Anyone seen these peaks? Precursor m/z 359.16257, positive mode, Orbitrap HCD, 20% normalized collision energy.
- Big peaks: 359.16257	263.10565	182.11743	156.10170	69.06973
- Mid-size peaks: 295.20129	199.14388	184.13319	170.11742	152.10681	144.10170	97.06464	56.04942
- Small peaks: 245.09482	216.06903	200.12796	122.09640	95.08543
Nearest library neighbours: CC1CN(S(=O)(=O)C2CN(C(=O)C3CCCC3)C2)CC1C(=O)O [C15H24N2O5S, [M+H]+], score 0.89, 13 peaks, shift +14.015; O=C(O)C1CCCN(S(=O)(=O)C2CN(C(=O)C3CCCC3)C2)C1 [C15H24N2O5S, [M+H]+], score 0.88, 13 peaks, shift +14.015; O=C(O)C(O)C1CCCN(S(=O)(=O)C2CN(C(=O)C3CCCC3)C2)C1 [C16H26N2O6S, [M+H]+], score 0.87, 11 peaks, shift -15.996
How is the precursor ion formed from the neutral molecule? [M+H]+
Calc. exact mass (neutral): 358.1562
Which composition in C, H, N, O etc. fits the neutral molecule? C16H26N2O5S
Label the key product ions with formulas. 263.10565 C10H19N2O4S+; 152.10681 C9H14NO+; 144.10170 C7H14NO2+; 97.06464 C6H9O+; 69.06973 C5H9+
Structural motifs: carboxylic acid; amide; sulfonamide; pyrrolidine
What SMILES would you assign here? OC(=O)C1CCN(S(=O)(=O)C2CN(C(=O)C3CCCC3)C2)C1CC
Name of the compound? 1-[(1-cyclopentanecarbonylazetidin-3-yl)sulfonyl]-2-ethylpyrrolidine-3-carboxylic acid
